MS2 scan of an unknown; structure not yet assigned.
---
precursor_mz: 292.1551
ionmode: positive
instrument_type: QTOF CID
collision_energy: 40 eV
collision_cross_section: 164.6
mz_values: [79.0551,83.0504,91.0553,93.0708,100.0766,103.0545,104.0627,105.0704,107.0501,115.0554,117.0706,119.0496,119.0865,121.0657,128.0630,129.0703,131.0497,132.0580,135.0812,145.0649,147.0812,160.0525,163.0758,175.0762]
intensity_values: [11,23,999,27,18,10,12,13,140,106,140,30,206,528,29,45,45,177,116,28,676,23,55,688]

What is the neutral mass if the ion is [M+H]+? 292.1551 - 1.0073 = 291.1478 Da.
The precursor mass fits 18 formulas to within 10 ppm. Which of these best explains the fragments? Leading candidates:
C16H21NO4 +2.6 ppm, 100%
C14H18FN5O -5.9 ppm, 100%
C9H18FN7O3 +7.9 ppm, 92%
Coverage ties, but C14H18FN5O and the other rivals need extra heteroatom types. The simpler C16H21NO4 is right (+2.6 ppm; RDBE 7).
How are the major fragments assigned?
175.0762 C11H11O2+, loss of C5H11NO2
147.0812 C10H11O+, loss of C6H11NO3
121.0657 C8H9O+, loss of C8H13NO3
119.0865 C9H11+, loss of C7H11NO4
91.0553 C7H7+, loss of C9H15NO4; benzyl/tropylium
The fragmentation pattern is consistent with COc1ccccc1CC(CNC(=O)C1CCC1)C(=O)O, formula C16H21NO4.
